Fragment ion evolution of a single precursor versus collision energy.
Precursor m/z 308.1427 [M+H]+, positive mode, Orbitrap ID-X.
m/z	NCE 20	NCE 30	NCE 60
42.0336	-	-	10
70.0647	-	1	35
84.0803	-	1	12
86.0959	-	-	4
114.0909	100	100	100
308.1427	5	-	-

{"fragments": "114.0909 C6H12NO+; 84.0803 C5H10N+; 70.0647 C4H8N+; 42.0336 C2H4N+", "formula": "C15H21N3O2S", "smiles": "CCOc1ccc2nc(SCCN3CCOCC3)[nH]c2c1", "name": "Fabomotizole"}
